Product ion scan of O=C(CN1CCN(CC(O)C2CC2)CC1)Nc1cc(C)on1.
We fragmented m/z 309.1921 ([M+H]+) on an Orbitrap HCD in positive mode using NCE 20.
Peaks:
152.1305 13 C9H16N2+
165.1384 10 C10H17N2+
183.1490 8 C10H19N2O+
193.1333 10 C11H17N2O+
291.1814 55 C15H23N4O2+
309.1918 100 C15H25N4O3+
